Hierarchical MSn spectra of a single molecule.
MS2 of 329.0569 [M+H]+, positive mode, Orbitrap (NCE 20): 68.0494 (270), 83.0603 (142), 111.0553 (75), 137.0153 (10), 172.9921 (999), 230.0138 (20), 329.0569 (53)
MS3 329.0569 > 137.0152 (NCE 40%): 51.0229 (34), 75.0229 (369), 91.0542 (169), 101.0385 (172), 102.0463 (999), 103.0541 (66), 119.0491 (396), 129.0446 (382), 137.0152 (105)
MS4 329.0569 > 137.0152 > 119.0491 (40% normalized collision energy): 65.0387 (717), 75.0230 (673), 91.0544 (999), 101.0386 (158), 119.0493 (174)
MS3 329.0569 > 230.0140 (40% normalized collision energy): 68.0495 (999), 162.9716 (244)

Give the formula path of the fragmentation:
C13H15Cl2N4O2+ -(C5H9ClN4O2)-> C8H6Cl+
C13H15Cl2N4O2+ -(C3H5N3O)-> C10H10Cl2NO+
FORMULA	C13H14Cl2N4O2
SMILES	CC(NC(=O)Cn1cc(CO)nn1)c1ccc(Cl)cc1Cl
